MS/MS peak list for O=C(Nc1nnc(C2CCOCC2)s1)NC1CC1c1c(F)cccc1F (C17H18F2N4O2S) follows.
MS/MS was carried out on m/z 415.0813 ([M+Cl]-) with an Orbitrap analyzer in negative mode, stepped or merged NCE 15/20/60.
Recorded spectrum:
Mass | Abund | label
41.9979 | 3.8 | CNO-
57.9750 | 24.2 | 
72.9858 | 30.1 | 
184.0536 | 66.0 | 
379.1032 | 100.0 | C17H17F2N4O2S-
